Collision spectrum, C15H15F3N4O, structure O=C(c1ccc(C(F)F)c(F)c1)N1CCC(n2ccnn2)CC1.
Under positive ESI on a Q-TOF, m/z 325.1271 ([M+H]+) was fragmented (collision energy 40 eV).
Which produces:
129.079 (10), 145.027 (100), 153.054 (48), 173.021 (72), 185.058 (84), 229.029 (20)
